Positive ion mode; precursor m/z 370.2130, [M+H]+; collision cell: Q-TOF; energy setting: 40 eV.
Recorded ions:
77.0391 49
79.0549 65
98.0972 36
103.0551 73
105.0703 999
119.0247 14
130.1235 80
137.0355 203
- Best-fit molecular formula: C21H27N3O3
- Functional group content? methoxy; urea; benzene ring; pyridine; piperidine
- Annotation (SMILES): COCC1CCCN(C(=O)Nc2ccc(OCCc3ccccc3)nc2)C1
- Substance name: 3-(methoxymethyl)-N-[6-(2-phenylethoxy)pyridin-3-yl]piperidine-1-carboxamide
